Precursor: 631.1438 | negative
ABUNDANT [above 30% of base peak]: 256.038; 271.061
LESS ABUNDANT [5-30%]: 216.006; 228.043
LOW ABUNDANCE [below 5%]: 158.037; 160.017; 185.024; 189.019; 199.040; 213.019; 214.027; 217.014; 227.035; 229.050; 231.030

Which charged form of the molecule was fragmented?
[M+Cl]-
Candidate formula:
C27H32O15
Proposed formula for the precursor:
C27H32ClO15-
Fragment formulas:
271.061 C15H11O5-; 256.038 C14H8O5-; 228.043 C13H8O4-
Precursor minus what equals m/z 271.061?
C12H21ClO10
Groups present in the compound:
phenol, alcohol, methoxy, glycoside, benzene ring
Best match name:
Isorubrofusarin-6-O-|A-gentiobioside
In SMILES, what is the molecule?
COc1cc(OC2OC(COC3OC(CO)C(O)C(O)C3O)C(O)C(O)C2O)c2c(c1)cc(O)c1c(=O)cc(C)oc12
Most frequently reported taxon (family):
Fabaceae
MS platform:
Orbitrap ID-X, MSn scans merged into one pseudo-MS2
Energy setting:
NCE 20/30/40/60 merged
